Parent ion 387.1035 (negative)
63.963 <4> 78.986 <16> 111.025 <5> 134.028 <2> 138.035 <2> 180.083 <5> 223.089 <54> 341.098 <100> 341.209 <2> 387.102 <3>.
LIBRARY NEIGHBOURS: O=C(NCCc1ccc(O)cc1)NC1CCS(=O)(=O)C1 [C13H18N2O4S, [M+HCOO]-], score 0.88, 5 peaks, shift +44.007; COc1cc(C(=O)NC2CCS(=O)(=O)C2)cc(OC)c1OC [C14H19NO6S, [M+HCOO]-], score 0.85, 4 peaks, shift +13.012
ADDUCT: [M+HCOO]-
FORMULA: C15H19FN2O4S
PRECURSOR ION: C16H20FN2O6S-
FRAGMENTS: 341.098 C15H18FN2O4S-, 223.089 C11H12FN2O2-, 180.083 C10H11FNO-, 111.025 C6H4FO-, 78.986 CH3O2S-, 63.963 O2S-
SMILES: O=C(NC1CCS(=O)(=O)C1)NC1CCCOc2ccc(F)cc21
NAME: 3-(1,1-dioxo-1lambda6-thiolan-3-yl)-1-(7-fluoro-2,3,4,5-tetrahydro-1-benzoxepin-5-yl)urea
INSTRUMENT: Bruker timsTOF Pro 2
COLLISION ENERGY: 20/40/60 eV combined
CCS: 189.4
